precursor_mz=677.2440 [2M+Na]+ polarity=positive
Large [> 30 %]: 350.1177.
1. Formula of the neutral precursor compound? C16H19F2NO4
2. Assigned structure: COC(=O)C(C)(NC(=O)C1CCOCC1)c1cc(F)ccc1F
3. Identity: methyl 2-(2,5-difluorophenyl)-2-[(oxan-4-yl)formamido]propanoate
4. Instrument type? Bruker timsTOF Pro 2
5. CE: 40 eV
6. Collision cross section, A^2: 243.0
